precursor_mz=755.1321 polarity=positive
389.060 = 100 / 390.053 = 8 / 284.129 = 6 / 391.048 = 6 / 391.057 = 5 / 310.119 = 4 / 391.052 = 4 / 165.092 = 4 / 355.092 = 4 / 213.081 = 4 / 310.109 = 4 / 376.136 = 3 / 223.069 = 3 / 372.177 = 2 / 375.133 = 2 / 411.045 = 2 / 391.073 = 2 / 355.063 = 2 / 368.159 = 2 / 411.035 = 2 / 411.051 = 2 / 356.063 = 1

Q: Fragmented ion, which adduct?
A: [2M+Na]+
Q: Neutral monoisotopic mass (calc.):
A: 366.0708
Q: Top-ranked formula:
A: C16H18N2O4S2
Q: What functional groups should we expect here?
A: aniline nitrogen, sulfonamide, benzene ring
Q: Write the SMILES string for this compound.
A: CNS(=O)(=O)c1cccc(S(=O)(=O)Nc2ccc3c(c2)CCC3)c1
Q: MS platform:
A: Bruker timsTOF Pro 2
Q: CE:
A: 40 eV
Q: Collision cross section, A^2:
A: 252.7
